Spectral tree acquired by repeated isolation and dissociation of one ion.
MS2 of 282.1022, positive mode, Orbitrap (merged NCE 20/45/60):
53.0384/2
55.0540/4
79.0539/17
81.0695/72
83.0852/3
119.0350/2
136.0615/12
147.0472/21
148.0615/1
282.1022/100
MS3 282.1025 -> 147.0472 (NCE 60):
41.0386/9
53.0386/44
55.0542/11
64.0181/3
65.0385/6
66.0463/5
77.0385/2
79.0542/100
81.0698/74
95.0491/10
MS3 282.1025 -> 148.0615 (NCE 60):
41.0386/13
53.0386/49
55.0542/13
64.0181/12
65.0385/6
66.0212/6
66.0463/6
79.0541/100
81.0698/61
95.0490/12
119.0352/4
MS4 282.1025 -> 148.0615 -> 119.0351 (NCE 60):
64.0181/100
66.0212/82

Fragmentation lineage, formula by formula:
C11H16N5O2S+ -(C5H5N5)-> C6H11O2S+
C11H16N5O2S+ -(C5H10O2S)-> C6H6N5+ -(CH3N)-> C5H3N4+
Adduct	[M+H]+
Formula	C11H15N5O2S
Smiles	O=S1(=O)CCC(CNc2ncnc3[nH]ncc23)CC1
